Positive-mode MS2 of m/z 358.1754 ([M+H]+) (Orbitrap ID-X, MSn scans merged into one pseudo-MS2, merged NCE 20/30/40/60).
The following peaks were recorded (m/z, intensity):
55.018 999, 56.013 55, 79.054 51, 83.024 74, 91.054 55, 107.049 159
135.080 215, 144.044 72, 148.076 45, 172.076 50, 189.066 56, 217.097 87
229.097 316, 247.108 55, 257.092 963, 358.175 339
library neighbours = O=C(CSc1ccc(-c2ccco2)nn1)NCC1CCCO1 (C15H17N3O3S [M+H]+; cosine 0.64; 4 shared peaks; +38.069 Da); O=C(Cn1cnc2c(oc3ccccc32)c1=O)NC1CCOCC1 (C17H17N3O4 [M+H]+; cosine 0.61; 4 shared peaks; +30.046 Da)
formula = C19H23N3O4
groups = amide; benzene ring; pyrimidine
smiles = C1COC(CNC(=O)Cn2cnc(-c3ccc(OCC)cc3)cc2=O)C1
